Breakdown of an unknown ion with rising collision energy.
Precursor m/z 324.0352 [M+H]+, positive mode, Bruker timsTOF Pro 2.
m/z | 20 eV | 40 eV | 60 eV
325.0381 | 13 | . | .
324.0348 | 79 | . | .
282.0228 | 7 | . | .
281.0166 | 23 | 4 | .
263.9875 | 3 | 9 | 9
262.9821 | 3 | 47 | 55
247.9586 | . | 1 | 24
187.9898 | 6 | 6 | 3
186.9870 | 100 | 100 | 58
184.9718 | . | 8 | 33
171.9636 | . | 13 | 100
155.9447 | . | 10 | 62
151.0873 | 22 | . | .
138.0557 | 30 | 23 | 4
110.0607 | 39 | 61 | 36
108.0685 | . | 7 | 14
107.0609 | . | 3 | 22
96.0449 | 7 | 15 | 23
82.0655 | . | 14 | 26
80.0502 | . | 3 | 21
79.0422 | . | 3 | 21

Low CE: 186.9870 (C6H8BrN2+) most intense. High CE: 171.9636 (C5H5BrN2+) most intense.
FRAGMENTS	186.9870 C6H8BrN2+; 184.9718 C6H6BrN2+; 171.9636 C5H5BrN2+; 155.9447 C5H3BrN+; 151.0873 C8H11N2O+; 138.0557 C7H8NO2+; 110.0607 C6H8NO+; 108.0685 C6H8N2+
FORMULA	C13H14BrN3O2
SMILES	Cc1noc(C)c1CC(=O)N(C)c1ncccc1Br
